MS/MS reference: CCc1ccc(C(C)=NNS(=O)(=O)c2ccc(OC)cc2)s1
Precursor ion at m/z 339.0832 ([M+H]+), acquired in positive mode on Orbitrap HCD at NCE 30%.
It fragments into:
mass=126.0371, ab=7, id=C6H8NS+ / mass=137.0420, ab=5, id=C8H9S+ / mass=139.0576, ab=3 / mass=152.0528, ab=3, id=C8H10NS+ / mass=155.0161, ab=3, id=C7H7O2S+ / mass=167.0638, ab=100, id=C8H11N2S+ / mass=168.0716, ab=74, id=C8H12N2S+ / mass=171.0111, ab=4, id=C7H7O3S+ / mass=339.0834, ab=6, id=C15H19N2O3S2+
